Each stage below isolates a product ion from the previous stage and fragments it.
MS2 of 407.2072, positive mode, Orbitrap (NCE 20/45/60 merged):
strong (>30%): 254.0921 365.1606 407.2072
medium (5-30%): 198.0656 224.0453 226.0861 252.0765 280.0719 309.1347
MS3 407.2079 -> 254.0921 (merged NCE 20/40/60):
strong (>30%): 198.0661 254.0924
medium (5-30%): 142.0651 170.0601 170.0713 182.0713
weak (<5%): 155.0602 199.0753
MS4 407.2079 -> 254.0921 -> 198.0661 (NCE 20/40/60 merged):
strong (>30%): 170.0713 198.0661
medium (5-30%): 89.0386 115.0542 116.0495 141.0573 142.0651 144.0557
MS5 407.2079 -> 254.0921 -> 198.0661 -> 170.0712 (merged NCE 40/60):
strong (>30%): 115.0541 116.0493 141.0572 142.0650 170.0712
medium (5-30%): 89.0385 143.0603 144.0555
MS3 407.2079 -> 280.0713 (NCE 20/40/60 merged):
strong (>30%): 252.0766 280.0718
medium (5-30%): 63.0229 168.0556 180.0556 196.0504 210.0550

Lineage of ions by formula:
C23H27N4O3+ -(C9H15NO)-> C14H12N3O2+ -(C3H4O)-> C11H8N3O+ -(CO)-> C10H8N3+
C23H27N4O3+ -(C8H17N)-> C15H10N3O3+
- Anyone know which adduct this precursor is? [M+H]+
- Chemical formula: C23H26N4O3
- Propose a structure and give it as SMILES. CC1CCN(C(=O)c2cc(-c3ccc4c(c3)OCCO4)nc3c2cnn3C(C)C)C1
